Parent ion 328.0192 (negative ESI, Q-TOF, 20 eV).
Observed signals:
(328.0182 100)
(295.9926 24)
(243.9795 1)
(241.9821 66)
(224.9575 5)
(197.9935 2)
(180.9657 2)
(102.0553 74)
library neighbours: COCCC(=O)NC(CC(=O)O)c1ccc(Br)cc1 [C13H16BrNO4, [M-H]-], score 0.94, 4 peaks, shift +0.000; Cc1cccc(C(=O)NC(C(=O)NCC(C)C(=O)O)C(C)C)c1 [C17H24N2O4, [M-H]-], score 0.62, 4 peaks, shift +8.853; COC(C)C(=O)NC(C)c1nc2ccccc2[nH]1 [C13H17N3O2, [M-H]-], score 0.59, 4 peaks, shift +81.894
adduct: [M-H]-
neutral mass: 329.0263
formula: C13H16BrNO4
precursor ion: C13H15BrNO4-
fragments: 295.9926 C12H11BrNO3-; 241.9821 C9H9BrNO2-; 102.0553 C4H8NO2-
neutral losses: CH4O (methanol) to 295.9926
smiles: COCCC(=O)NC(CC(=O)O)c1cccc(Br)c1
